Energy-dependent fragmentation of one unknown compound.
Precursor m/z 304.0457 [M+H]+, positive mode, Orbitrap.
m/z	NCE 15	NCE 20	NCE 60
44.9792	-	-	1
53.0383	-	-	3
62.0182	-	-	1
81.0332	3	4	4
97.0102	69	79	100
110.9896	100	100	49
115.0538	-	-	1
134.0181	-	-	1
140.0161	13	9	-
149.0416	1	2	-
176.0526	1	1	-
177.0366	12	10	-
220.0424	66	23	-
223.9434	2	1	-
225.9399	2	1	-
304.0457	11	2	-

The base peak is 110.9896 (C5H3OS+) when the collision energy is low and 97.0102 (C5H5S+) when it is high.
- Dominant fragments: 220.0424 C11H10NO2S+; 177.0366 C10H9OS+; 140.0161 C6H6NOS+; 110.9896 C5H3OS+; 97.0102 C5H5S+
- Provide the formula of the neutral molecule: C15H13NO2S2
- Write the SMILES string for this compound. O=C(c1ccsc1)N(Cc1ccoc1)Cc1cccs1
